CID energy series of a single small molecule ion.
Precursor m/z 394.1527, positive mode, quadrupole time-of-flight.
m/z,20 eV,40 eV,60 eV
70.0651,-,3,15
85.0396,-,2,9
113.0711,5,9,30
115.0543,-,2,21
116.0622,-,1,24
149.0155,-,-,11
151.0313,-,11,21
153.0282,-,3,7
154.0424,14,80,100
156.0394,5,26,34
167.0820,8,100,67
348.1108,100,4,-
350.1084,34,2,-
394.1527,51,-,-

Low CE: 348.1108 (C17H19ClN3O3+) most intense. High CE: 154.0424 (C8H9ClN+) most intense.
Q: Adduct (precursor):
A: [M+H]+
Q: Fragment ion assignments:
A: 348.1108 C17H19ClN3O3+, 167.0820 C8H11N2O2+, 154.0424 C8H9ClN+, 151.0313 C9H8Cl+, 149.0155 C9H6Cl+, 116.0622 C9H8+, 115.0543 C9H7+, 113.0711 C5H9N2O+
Q: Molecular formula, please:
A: C19H24ClN3O4
Q: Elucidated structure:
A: CCOC(=O)N1CCC(NC(=O)C2CC(=O)N(C)C2c2cccc(Cl)c2)C1
